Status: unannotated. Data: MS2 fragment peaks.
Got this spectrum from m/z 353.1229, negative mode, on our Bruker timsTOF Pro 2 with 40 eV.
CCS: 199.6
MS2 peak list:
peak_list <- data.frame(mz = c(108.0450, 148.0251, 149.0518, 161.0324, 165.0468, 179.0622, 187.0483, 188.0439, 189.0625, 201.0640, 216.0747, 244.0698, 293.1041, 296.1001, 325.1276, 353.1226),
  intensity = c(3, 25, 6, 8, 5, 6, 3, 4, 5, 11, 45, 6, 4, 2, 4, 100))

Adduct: [M-H]-
Formula: C16H17F3N4O2
Smiles: Cn1ccc(C(=O)N2CCCC(c3ncc(C(F)(F)F)[nH]3)C2)cc1=O
